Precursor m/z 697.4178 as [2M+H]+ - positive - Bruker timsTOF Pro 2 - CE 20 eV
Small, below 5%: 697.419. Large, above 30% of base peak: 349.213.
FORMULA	C19H28N2O4
FRAGMENTS	349.213 C19H29N2O4+
